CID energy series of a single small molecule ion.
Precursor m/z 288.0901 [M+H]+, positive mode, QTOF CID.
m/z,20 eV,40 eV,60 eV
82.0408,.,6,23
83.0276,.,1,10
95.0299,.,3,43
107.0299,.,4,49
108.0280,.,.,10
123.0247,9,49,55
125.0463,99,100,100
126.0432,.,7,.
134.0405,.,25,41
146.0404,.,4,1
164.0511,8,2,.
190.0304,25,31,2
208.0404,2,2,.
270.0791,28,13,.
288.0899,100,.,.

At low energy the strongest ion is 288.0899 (C13H11FN5O2+), but at high energy 125.0463 (C4H5N4O+) outgrows it.
{"formula": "C13H10FN5O2", "smiles": "Cc1nc(NC(=O)c2cc(-c3ccccc3F)on2)n[nH]1"}
